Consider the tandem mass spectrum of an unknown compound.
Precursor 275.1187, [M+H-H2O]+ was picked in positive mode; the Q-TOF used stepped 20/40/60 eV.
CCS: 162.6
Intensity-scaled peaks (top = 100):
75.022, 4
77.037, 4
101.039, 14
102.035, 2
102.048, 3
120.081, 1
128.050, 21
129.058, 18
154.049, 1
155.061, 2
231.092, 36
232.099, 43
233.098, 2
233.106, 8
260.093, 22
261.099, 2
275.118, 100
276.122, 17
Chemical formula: C18H16N2O2
Any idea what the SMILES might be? COc1cc(C(=O)Nc2cccc3cccnc23)ccc1C
Identified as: 3-methoxy-4-methyl-N-(quinolin-8-yl)benzamide
